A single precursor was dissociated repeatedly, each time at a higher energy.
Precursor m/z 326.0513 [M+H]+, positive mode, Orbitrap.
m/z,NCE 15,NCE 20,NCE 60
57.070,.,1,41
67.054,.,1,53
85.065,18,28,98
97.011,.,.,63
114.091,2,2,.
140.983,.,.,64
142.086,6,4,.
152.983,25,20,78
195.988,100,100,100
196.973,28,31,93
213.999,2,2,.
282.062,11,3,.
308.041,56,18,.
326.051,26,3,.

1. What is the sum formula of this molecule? C14H15NO4S2
2. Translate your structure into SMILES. O=C(O)c1sc2ccsc2c1CNC(=O)C1CCCCO1
